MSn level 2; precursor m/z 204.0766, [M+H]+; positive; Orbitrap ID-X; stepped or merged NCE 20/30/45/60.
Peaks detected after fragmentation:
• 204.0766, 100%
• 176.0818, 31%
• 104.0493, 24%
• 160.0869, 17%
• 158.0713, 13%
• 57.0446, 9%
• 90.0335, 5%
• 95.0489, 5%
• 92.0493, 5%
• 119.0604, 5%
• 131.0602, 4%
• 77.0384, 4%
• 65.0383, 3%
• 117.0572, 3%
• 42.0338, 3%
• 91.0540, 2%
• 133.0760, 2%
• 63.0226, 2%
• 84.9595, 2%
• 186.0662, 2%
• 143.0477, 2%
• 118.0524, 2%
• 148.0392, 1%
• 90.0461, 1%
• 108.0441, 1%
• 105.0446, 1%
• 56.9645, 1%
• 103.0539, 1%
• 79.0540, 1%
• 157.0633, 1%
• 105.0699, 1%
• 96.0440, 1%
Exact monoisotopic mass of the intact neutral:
203.0695
Exercise: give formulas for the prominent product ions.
176.0818 C9H10N3O+, 160.0869 C9H10N3+, 158.0713 C9H8N3+, 95.0489 C6H7O+, 77.0384 C6H5+
Losses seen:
CO (carbon monoxide) to 176.0818; CO2 (carbon dioxide) to 160.0869; CH2O2 (formic acid (or H2O + CO)) to 158.0713
Determine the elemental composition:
C10H9N3O2
What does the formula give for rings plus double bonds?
8
SMILES:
Cn1cnc(-c2ccc(C(=O)O)cc2)n1
Substance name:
4-(1-methyl-1H-1,2,4-triazol-3-yl)benzoic acid
